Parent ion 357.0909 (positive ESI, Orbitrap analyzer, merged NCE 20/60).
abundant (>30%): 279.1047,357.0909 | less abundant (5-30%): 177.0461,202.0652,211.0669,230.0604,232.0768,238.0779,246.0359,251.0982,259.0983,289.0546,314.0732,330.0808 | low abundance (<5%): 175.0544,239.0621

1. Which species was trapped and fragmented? [M+H]+
2. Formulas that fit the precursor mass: C18H14ClFN4O (-1.1 ppm), C8H20ClF3N6S2 (+1.3 ppm), C8H20ClF2N4O5P (+2.3 ppm), C13H14ClF5N4 (+2.6 ppm), C11H11ClF2N10 (+3.2 ppm); 62 CHNOPSFCl formulas within 5 ppm
3. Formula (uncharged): C18H14ClFN4O
4. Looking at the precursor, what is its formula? C18H15ClFN4O+
5. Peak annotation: 289.0546 C15H11ClFN2O+; 279.1047 C16H12FN4+
6. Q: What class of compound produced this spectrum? Organoheterocyclic compounds > Benzodiazepines > 1,4-benzodiazepines
7. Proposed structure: N1=C2NNC(C)=C2N=C(c2ccccc2Cl)c2cc(F)c(OC)cc21
